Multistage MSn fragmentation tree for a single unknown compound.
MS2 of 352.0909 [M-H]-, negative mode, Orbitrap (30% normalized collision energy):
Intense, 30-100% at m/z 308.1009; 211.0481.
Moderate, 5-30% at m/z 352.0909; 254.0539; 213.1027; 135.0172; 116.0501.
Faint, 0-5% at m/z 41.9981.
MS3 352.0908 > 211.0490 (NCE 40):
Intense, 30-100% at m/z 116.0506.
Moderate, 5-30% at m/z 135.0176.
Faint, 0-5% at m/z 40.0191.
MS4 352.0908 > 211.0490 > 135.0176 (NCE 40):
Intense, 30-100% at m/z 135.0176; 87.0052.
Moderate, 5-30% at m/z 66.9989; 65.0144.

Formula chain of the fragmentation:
C16H13F3N3O3- -(C6H7NO3)-> C10H6F3N2- -(C6H4)-> C4H2F3N2-
FORMULA	C16H14F3N3O3
SMILES	C1CN(C(=O)c2cccc(-n3ccc(C(F)(F)F)n3)c2)CC1C(=O)O
